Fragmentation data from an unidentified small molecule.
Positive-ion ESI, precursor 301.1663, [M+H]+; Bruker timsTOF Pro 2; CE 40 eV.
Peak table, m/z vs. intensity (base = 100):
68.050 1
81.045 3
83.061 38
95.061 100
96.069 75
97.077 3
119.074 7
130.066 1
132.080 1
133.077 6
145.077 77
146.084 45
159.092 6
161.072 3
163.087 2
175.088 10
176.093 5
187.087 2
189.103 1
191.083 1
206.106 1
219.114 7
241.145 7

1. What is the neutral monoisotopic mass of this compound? 300.1586
2. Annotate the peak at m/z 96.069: C5H8N2+
3. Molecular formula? C16H20N4O2
4. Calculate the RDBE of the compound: 9
5. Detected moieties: lactam, methoxy, aniline nitrogen, benzene ring, imidazole
6. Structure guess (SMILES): n1(C)cncc1CNc1ccc2c(c1)CCC(=O)N2COC
